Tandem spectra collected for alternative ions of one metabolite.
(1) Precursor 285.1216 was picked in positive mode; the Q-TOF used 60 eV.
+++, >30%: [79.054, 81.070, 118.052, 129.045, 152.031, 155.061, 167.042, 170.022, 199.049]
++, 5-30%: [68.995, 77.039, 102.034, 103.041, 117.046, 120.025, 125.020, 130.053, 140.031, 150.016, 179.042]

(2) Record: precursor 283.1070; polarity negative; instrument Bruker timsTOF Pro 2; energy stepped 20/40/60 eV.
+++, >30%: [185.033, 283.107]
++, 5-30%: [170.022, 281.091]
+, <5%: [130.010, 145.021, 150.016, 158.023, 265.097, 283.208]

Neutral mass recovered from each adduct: 284.1143 from 285.1216 as [M+H]+; 284.1143 from 283.1070 as [M-H]-.
{"formula": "C14H15F3N2O", "fragments": "from the [M+H]+ precursor, 199.049 C9H6F3N2+, 170.022 C8H3F3N+, 167.042 C8H5F2N2+, 152.031 C8H4F2N+, 79.054 C6H7+", "smiles": "C1CCC(O)C(Nc2ccc(C#N)c(C(F)(F)F)c2)C1"}
